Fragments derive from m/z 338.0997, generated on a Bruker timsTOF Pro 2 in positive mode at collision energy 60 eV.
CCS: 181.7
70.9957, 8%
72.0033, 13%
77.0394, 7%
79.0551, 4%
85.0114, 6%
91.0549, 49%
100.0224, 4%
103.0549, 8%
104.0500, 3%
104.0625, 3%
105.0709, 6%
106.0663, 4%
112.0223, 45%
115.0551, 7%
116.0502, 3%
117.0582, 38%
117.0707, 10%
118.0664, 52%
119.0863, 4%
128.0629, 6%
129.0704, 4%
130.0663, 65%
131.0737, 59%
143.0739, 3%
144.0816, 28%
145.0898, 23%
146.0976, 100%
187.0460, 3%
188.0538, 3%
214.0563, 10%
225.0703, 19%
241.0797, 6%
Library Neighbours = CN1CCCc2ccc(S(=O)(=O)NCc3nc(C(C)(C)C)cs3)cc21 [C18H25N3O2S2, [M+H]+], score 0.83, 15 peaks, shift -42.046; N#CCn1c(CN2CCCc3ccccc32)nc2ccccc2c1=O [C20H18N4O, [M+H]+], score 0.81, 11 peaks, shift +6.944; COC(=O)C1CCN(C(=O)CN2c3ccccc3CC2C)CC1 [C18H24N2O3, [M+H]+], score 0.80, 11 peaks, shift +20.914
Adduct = [M+H]+
Formula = C15H19N3O2S2
Fragments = 146.0976 C10H12N+; 144.0816 C10H10N+; 131.0737 C9H9N+; 130.0663 C9H8N+; 118.0664 C8H8N+; 117.0582 C8H7N+; 112.0223 C5H6NS+; 91.0549 C7H7+
Name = 1-methyl-N-[(4-methyl-1,3-thiazol-2-yl)methyl]-1,2,3,4-tetrahydroquinoline-7-sulfonamide
Smiles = c1sc(CNS(=O)(=O)c2ccc3c(c2)N(C)CCC3)nc1C
